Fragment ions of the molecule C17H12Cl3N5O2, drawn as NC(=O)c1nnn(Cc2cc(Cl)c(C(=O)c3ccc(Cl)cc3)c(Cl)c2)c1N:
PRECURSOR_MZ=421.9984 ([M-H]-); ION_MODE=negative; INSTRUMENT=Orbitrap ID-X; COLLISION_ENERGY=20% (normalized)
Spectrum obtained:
110.0356 100 C4H4N3O-
421.9968 22 C17H11Cl3N5O2-
41.9982 11 CNO-
315.0093 11
350.9852 10
83.0247 8
279.0316 6
378.9908 6 C16H10Cl3N4O-
314.0011 4
281.9391 4
358.0149 2 C17H10Cl2N3O2-
